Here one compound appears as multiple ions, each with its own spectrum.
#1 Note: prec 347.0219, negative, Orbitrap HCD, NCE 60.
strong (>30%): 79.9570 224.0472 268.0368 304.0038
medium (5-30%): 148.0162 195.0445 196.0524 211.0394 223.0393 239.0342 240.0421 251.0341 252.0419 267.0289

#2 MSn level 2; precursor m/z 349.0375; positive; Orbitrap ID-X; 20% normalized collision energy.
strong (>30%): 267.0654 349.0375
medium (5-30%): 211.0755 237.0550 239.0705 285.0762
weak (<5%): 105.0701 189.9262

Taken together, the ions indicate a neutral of 348.0292 from 347.0219 as [M-H]-, 348.0302 from 349.0375 as [M+H]+.
Formula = C16H12O7S
Fragments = from the [M+H]+ precursor, 267.0654 C16H11O4+; 239.0705 C15H11O3+; 237.0550 C15H9O3+; 211.0755 C14H11O2+
Smiles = COc1ccc(-c2coc3cc(O)ccc3c2=O)cc1S(=O)(=O)O
